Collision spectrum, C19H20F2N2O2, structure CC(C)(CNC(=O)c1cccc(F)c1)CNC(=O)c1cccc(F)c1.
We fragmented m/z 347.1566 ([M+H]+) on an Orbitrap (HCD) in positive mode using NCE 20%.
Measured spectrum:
- Large [above 30% of base peak]: 207.1294 [C12H16FN2+]; 208.1134 [C12H15FNO+]; 347.1565 [C19H21F2N2O2+]
- Medium [5-30%]: 86.0963 [C5H12N+]; 123.0242 [C7H4FO+]
- Small [below 5%]: 329.1465 [C19H19F2N2O+]
